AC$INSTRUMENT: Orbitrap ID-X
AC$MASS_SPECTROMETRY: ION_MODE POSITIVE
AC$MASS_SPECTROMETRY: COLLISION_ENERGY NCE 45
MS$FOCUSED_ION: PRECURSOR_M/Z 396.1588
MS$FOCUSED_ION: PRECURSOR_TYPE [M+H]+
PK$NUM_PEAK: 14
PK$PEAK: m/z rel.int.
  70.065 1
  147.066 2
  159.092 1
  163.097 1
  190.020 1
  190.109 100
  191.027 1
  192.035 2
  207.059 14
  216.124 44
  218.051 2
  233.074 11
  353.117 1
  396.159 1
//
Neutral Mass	395.1528
Precursor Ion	C19H22N7OS+
Fragments	233.074 C12H13N2OS+, 216.124 C11H14N5+, 207.059 C10H11N2OS+, 190.109 C9H12N5+
Formula	C19H21N7OS
Rdbe	13
Groups	methoxy, benzene ring, piperazine, pyrazole, thiazole, pyrimidine
Smiles	COc1cccc2sc(N3CCN(c4nc(C)nc5c4cnn5C)CC3)nc12
